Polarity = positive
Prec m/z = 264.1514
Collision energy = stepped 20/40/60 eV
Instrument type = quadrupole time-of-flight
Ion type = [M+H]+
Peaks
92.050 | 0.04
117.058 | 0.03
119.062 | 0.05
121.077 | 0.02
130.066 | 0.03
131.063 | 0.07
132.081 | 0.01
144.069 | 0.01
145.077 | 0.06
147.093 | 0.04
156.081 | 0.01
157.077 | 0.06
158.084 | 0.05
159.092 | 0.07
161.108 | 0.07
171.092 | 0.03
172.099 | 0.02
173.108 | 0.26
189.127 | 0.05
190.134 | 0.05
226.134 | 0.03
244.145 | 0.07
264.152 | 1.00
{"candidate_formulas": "C16H22ClN (+0.2 ppm), C11H19F2N3O2 (-1.6 ppm), C14H18FN3O (+2.8 ppm); 10 CHNOPSFCl formulas within 10 ppm", "formula": "C14H18FN3O", "name": "3-fluoro-1-[(6S)-2,8,11-triazatricyclo[8.4.0.0,2,6]tetradeca-1(14),10,12-trien-8-yl]propan-1-one", "smiles": "O=C(CCF)N1Cc2ncccc2N2CCCC2C1"}
